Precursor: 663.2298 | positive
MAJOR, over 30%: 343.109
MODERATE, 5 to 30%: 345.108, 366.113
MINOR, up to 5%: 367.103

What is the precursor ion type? [2M+Na]+. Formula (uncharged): C16H20N2O3S. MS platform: Bruker timsTOF Pro 2. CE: 20 eV. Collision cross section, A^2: 256.2.
